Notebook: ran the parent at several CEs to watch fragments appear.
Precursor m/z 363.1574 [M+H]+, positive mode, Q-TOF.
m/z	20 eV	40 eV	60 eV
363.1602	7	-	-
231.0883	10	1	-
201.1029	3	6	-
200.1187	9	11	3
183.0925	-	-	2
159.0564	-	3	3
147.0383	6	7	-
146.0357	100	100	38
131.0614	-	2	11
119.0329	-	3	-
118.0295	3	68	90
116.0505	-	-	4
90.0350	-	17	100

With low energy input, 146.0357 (C7H4N3O+) is the prominent product ion; with high energy input, 90.0350 (C6H4N+) is.
Q: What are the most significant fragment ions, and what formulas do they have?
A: 231.0883 C11H11N4O2+, 200.1187 C12H14N3+, 146.0357 C7H4N3O+, 131.0614 C8H7N2+, 118.0295 C7H4NO+, 90.0350 C6H4N+
Q: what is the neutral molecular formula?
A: C19H18N6O2
Q: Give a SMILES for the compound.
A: N#CCc1ccc(NC(=O)CCCNC(=O)c2ccc3[nH]nnc3c2)cc1
Q: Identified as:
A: 4-[(1H-1,2,3-benzotriazol-5-yl)formamido]-N-[4-(cyanomethyl)phenyl]butanamide
